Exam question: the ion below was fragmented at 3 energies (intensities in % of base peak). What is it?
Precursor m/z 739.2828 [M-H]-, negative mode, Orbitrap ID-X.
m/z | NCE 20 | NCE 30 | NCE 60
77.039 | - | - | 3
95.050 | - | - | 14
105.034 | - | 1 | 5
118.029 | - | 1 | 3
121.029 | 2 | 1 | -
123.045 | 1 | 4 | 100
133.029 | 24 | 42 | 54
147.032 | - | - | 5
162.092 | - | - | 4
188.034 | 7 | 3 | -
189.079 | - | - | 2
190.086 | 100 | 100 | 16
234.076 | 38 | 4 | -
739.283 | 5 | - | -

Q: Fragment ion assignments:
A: 190.086 C11H12NO2-; 133.029 C8H5O2-; 95.050 C6H7O-
Q: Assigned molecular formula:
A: C37H48N4O8S2
Q: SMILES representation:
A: CCCCC1(CCCC)CN(c2ccccc2)c2cc(SC)c(OCC(=O)NC(C(=O)NC(CC)C(=O)O)c3ccc(O)cc3)cc2S(=O)(=O)N1
Q: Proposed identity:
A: Odevixibat
